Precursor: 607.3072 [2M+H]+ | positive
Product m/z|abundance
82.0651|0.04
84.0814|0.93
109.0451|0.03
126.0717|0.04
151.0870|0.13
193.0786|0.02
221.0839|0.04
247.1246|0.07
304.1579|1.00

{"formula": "C15H18FN5O", "rdbe": "9", "smiles": "O=C(NCc1ccccc1F)c1cn(C2CCNCC2)nn1", "name": "N-[(2-fluorophenyl)methyl]-1-(piperidin-4-yl)-1H-1,2,3-triazole-4-carboxamide", "instrument": "Bruker timsTOF Pro 2", "collision_energy": "40 eV", "ccs": "254.5"}
